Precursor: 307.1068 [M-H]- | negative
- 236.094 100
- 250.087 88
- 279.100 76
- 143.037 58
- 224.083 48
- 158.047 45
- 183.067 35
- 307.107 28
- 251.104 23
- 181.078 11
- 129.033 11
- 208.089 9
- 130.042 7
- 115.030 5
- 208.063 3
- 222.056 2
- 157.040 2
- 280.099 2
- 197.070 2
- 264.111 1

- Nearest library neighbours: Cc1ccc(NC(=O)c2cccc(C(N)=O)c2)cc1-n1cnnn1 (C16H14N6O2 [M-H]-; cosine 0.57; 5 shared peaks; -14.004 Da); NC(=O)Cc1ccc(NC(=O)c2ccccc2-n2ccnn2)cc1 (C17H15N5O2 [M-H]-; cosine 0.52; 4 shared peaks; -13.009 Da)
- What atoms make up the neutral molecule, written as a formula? C14H12N8O
- The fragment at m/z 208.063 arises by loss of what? C3H5N3O
- Name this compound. 5-[5-(4,5,6,7-tetrahydro-1H-1,2,3-benzotriazol-4-yl)-1,2,4-oxadiazol-3-yl]-1H-1,2,3-benzotriazole
- Structure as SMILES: c1cc2[nH]nnc2cc1-c1noc(C2CCCc3[nH]nnc32)n1
- Which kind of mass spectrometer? Bruker timsTOF Pro 2
- Which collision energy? 20 eV
- CCS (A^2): 180.6
